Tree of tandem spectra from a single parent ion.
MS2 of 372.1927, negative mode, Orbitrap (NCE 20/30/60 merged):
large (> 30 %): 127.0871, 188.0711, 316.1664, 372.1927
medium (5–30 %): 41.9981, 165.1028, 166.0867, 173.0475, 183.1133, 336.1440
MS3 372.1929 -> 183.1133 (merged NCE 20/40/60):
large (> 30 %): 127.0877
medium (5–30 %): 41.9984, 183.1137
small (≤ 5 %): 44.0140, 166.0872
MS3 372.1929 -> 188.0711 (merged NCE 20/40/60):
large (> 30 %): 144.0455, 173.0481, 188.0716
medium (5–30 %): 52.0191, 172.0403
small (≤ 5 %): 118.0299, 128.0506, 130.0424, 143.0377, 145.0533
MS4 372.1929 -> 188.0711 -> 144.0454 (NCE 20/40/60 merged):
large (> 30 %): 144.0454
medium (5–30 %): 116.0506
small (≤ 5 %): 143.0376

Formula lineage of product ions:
C20H26N3O4- -(C11H11NO2)-> C9H15N2O2-
C20H26N3O4- -(C9H16N2O2)-> C11H10NO2- -(C2H4O)-> C9H6NO-
{"adduct": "[M-H]-", "formula": "C20H27N3O4", "smiles": "CCC(=O)N1CCCCC1C(=O)NC1CC(=O)N(c2cccc(OC)c2)C1"}
